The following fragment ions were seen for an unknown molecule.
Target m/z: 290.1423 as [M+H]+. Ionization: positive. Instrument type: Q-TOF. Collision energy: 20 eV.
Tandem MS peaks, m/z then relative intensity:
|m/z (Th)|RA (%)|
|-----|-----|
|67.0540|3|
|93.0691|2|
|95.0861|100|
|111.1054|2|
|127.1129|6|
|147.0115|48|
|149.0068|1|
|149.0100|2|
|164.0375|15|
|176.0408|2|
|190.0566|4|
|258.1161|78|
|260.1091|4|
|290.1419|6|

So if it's [M+H]+, the molecule itself is 290.1423 - 1.0073 = 289.1350 Da.
My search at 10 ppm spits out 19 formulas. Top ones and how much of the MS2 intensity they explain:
C11H17F2N5O2 0.0 ppm, 93%
C13H23NO4S +0.8 ppm, 97%
C14H16FN5O +3.9 ppm, 99%
The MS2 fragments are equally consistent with C13H23NO4S and with C14H16FN5O; C13H23NO4S is the formula (+0.8 ppm, RDBE 3).
Candidate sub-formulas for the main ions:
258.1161 C12H20NO3S+, loss of methanol (CH4O)
164.0375 C5H10NO3S+, loss of C8H14O
147.0115 C5H7O3S+, loss of C8H17NO
127.1129 C8H15O+, loss of C5H9NO3S
95.0861 C7H11+, loss of C6H13NO4S
Fragment-to-structure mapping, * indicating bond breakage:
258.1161 *C1C(C)C(NC(=O)C2(S(C)(=O)=O)CC2)C1(C)C
164.0375 *NC(=O)C1(S(C)(=O)=O)CC1
147.0115 *C(=O)C1(S(C)(=O)=O)CC1
127.1129 *C1C(C)C(OC)C1(C)C
Annotated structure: 1-methanesulfonyl-N-(3-methoxy-2,2,4-trimethylcyclobutyl)cyclopropane-1-carboxamide (C13H23NO4S), COC1C(C)C(NC(=O)C2(S(C)(=O)=O)CC2)C1(C)C
